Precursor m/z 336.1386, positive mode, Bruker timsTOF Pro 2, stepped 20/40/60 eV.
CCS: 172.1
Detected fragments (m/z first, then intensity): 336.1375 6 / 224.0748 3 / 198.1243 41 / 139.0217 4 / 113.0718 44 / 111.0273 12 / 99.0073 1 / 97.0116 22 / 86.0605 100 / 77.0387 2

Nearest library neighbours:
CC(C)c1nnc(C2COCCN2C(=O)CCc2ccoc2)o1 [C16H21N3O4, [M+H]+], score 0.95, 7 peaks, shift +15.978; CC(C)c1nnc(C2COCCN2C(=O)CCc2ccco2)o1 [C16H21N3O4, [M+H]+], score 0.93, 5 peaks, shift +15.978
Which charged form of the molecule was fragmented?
[M+H]+
Molecule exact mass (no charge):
335.1304
Formula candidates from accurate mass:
C16H21N3O3S (+2.9 ppm), C13H25ClF3NOS (+4.7 ppm), C9H24ClFN5O3P (+7.1 ppm), C17H22NO4P (+8.0 ppm), C11H25ClF2N3O2P (-8.3 ppm); 58 CHNOPSFCl formulas within 10 ppm
Suggest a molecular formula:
C16H21N3O3S
Which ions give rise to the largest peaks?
198.1243 C9H16N3O2+, 139.0217 C7H7OS+, 113.0718 C5H9N2O+, 111.0273 C6H7S+, 97.0116 C5H5S+, 86.0605 C4H8NO+
How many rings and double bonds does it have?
8
Suggested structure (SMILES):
c1sccc1CCC(=O)N1CCOCC1c1nnc(C(C)C)o1
